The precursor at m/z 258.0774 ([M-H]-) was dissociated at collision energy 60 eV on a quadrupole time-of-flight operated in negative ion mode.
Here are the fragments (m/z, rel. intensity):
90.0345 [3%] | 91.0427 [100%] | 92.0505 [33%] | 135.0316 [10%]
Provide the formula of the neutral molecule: C14H13NO4. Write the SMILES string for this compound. CCOC(=O)c1ccc(NC(=O)c2ccoc2)cc1. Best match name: ethyl 4-(furan-3-amido)benzoate.
